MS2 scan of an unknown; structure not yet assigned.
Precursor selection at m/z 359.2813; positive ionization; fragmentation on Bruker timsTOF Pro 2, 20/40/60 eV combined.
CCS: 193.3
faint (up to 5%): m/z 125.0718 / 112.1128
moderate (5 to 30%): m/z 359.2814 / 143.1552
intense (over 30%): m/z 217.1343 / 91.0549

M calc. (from [M+H]+): 359.2813 - 1.0073 = 358.2740 Da
11 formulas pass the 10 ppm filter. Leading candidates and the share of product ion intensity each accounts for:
C21H34N4O +2.1 ppm, 100%
C11H32F2N10O +3.2 ppm, 64%
C14H31FN10 +6.4 ppm, 38%
Going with C21H34N4O here - most fragments fit it, +2.1 ppm off, RDBE 7.
Subformula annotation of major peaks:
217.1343 C13H17N2O+, loss of C8H18N2
143.1552 C8H19N2+, loss of C13H16N2O
125.0718 C6H9N2O+, loss of C15H26N2
112.1128 C7H14N+, loss of C14H21N3O
91.0549 C7H7+, loss of C14H28N4O; benzyl/tropylium
Our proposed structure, CC1CC(N(C)C(=O)NCC2CCCN2Cc2ccccc2)CCN1C, matches the formula C21H34N4O.
